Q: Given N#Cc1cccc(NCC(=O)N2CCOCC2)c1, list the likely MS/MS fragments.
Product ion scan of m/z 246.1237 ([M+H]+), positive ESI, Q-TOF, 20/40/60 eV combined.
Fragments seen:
mass <- c(75.023, 77.039, 88.076, 102.034, 104.050, 131.061, 246.126)
height <- c(29, 60, 174, 148, 109, 999, 21)
label <- c("C6H3+", "C6H5+", "C4H10NO+", "C7H4N+", "C7H6N+", "C8H7N2+", "C13H16N3O2+")
CCS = 161.4
